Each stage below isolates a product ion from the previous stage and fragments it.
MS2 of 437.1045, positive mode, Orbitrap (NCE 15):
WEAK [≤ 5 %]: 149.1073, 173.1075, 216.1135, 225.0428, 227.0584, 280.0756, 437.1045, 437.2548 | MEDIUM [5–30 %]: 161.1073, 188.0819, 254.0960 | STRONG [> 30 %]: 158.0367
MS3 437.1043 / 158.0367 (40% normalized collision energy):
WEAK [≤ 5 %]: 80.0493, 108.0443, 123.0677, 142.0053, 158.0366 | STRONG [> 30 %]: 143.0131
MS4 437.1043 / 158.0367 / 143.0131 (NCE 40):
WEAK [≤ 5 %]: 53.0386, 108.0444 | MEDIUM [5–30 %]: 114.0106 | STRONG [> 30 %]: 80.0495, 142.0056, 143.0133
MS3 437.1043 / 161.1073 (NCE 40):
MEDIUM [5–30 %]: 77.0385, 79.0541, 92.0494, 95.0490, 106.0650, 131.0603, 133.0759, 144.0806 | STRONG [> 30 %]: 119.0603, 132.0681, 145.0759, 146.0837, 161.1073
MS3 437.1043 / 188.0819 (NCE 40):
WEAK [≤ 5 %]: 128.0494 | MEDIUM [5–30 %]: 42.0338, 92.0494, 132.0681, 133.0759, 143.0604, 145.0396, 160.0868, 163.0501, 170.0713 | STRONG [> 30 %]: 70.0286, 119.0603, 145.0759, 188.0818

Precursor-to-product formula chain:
C19H22ClN4O4S+, minus C12H13N3O3S gives C7H9ClNO+, minus CH3 gives C6H6ClNO+
C19H22ClN4O4S+, minus C9H9ClN2O4S gives C10H13N2+
C19H22ClN4O4S+, minus C9H12ClNO3S gives C10H10N3O+
By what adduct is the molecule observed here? [M+H]+
Assigned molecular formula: C19H21ClN4O4S
Assigned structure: COc1ccc(Cl)cc1NC(=O)NCCN1c2ccccc2N(C2CC2)S1(=O)=O
